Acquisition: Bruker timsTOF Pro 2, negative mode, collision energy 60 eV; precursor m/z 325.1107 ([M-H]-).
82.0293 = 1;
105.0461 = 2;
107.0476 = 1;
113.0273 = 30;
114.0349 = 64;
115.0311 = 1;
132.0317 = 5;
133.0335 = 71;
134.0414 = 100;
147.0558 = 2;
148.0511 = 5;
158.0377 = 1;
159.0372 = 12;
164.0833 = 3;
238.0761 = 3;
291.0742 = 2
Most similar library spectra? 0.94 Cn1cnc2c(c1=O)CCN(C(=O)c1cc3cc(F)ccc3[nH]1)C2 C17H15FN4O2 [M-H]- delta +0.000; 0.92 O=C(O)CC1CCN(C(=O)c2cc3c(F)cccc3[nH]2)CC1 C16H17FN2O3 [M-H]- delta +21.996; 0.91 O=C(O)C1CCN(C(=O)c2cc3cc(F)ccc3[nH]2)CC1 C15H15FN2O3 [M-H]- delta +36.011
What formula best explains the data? C17H15FN4O2
Connectivity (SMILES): Cn1cnc2c(c1=O)CCN(C(=O)c1cc3c(F)cccc3[nH]1)C2
What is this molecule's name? 7-(4-fluoro-1H-indole-2-carbonyl)-3-methyl-3H,4H,5H,6H,7H,8H-pyrido[3,4-d]pyrimidin-4-one
